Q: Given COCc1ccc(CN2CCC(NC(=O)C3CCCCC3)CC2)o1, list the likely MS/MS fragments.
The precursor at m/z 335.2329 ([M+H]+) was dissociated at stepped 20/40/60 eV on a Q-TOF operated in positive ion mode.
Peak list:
67.054(12); 82.041(5); 83.049(6); 95.049(4); 97.065(49); 125.060(100); 211.181(14); 303.207(29); 335.233(25)
